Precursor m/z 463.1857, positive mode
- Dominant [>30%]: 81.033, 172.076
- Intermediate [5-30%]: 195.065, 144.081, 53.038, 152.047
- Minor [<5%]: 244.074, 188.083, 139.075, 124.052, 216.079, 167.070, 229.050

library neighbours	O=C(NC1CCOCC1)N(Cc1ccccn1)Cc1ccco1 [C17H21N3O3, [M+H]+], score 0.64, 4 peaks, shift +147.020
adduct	[M+H]+
formula	C26H26N2O6
rdbe	15
smiles	COc1cc(C(=O)N(Cc2ccco2)Cc2cc3ccc(C)cc3[nH]c2=O)cc(OC)c1OC
instrument	Orbitrap ID-X
collision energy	NCE 60%
